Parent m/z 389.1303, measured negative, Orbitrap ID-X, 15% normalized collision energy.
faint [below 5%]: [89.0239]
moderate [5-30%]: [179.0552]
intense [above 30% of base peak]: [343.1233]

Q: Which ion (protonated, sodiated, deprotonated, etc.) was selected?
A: [M+HCOO]-
Q: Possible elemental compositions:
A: C12H24O11 (+0.7 ppm), C12H23F3N4S2 (+1.4 ppm), C11H19F3N4O5 (+3.9 ppm), C12H26FN2O4PS (-4.1 ppm), C13H25FO7S (+4.6 ppm); 35 CHNOPSFCl formulas within 5 ppm
Q: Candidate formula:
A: C12H24O11
Q: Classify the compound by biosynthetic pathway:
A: Carbohydrates; Saccharides; Disaccharides
Q: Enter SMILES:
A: OCC(O)C(O)C(OC1OC(CO)C(O)C(O)C1O)C(O)CO
Q: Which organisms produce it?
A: Helianthus annuus
